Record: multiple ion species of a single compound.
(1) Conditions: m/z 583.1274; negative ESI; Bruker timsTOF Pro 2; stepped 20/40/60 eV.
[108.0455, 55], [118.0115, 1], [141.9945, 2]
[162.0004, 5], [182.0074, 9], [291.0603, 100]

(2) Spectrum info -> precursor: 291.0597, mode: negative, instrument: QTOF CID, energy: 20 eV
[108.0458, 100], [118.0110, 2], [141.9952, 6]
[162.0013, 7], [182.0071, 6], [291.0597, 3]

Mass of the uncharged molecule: 292.0673 from 583.1274 as [2M-H]-, 292.0670 from 291.0597 as [M-H]-.
{"formula": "C11H11F3N2O4", "fragments": "from the [M-H]- precursor, 182.0071 C5H3F3NO3-; 162.0013 C5H2F2NO3-; 108.0458 C6H6NO-", "smiles": "O=C(O)CC(NC(=O)c1cc(C2CC2)on1)C(F)(F)F"}
